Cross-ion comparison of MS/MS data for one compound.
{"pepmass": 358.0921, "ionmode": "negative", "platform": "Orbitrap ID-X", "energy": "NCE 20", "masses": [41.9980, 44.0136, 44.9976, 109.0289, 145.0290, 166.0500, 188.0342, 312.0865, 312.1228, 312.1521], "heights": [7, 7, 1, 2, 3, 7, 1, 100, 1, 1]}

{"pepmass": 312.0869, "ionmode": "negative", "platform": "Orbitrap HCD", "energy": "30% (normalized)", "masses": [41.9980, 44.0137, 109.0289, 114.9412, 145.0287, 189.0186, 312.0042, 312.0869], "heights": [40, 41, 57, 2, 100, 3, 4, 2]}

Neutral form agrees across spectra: 313.0939 from 358.0921 as [M+HCOO]-; 313.0942 from 312.0869 as [M-H]-.
FORMULA: C17H15NO5
FRAGMENTS: from the [M+HCOO]- precursor, 312.0865 C17H14NO5-; 166.0500 C8H8NO3-; 145.0290 C9H5O2-; 44.0136 CH2NO-; 41.9980 CNO-
SMILES: O=C(NCCC(O)c1ccco1)c1cc(=O)c2ccccc2o1
